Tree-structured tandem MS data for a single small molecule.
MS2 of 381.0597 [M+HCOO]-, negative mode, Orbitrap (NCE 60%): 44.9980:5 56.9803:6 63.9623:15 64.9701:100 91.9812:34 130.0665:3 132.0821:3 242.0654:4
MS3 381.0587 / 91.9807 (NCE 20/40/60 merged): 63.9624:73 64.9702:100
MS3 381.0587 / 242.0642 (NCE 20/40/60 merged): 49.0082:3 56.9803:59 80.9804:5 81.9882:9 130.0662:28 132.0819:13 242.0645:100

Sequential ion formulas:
C16H17N2O5S2-, minus C15H15NO3S gives CH2NO2S-
C16H17N2O5S2-, minus C2H5NO4S gives C14H12NOS-
formula: C15H16N2O3S2
smiles: CNS(=O)(=O)c1csc(C(=O)N2CCc3cccc(C)c32)c1
